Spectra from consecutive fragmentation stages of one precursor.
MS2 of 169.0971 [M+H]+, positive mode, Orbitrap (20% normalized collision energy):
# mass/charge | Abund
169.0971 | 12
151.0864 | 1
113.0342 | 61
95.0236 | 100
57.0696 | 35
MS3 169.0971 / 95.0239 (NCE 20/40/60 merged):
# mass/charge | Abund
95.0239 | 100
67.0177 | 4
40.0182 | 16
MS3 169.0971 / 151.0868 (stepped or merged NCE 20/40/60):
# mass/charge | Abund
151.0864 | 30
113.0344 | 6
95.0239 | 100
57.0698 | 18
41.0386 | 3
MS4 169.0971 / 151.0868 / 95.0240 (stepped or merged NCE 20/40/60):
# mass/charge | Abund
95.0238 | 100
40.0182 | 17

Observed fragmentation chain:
C8H13N2O2+, minus C4H10O gives C4H3N2O+
C8H13N2O2+, minus H2O gives C8H11N2O+, minus C4H8 gives C4H3N2O+
FORMULA: C8H12N2O2
SMILES: CC(C)Cn1nccc1C(=O)O
NAME: 1-ISOBUTYL-1H-PYRAZOLE-5-CARBOXYLIC ACID
